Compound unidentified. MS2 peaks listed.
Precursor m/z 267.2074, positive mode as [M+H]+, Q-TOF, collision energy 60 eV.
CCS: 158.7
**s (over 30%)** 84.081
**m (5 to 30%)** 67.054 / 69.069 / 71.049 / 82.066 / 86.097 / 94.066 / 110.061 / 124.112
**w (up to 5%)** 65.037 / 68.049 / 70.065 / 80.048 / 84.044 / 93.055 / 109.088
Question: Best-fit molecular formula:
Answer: C15H26N2O2
Question: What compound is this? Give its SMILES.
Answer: CC1CCCN1C1CCN(C(=O)C2(O)CCC2)CC1
Question: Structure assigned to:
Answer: 1-[4-(2-methylpyrrolidin-1-yl)piperidine-1-carbonyl]cyclobutan-1-ol
